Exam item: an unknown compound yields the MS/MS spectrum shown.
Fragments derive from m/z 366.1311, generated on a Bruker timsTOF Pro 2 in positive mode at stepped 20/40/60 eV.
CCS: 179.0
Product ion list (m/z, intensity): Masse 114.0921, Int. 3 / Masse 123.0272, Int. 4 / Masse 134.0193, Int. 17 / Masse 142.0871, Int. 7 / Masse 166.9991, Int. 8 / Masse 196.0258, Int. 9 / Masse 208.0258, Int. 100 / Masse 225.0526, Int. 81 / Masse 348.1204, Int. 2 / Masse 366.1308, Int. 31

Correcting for [M+H]+, the parent compound comes out at 366.1311 - 1.0073 = 365.1238 Da.
My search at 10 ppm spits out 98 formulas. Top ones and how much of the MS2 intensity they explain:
C17H15N7O3 +0.5 ppm, 95%
C11H22F3N3O5S +1.6 ppm, 98%
C17H23N3O2S2 +1.8 ppm, 100%
C13H19F3N5O2P +2.7 ppm, 100%
C14H22ClF2N5S -3.9 ppm, 96%
Tie-break: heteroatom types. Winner C17H23N3O2S2 (+1.8 ppm, RDBE 8); runner-up C13H19F3N5O2P needs more element kinds.
Fragment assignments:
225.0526 C10H13N2S2+, loss of C7H11NO2
208.0258 C10H10NS2+, loss of C7H14N2O2
196.0258 C9H10NS2+, loss of C8H14N2O2
142.0871 C7H12NO2+, loss of C10H12N2S2
114.0921 C6H12NO+, loss of C11H12N2OS2
Parts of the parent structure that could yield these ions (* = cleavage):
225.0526 *NCCc1ccc(-c2csc(C)n2)s1
208.0258 *CCc1ccc(-c2csc(C)n2)s1
196.0258 *Cc1ccc(-c2csc(C)n2)s1
142.0871 *C(=O)CNC(=O)C(C)(C)C
All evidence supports C17H23N3O2S2 with the connectivity Cc1nc(-c2ccc(CCNC(=O)CNC(=O)C(C)(C)C)s2)cs1.
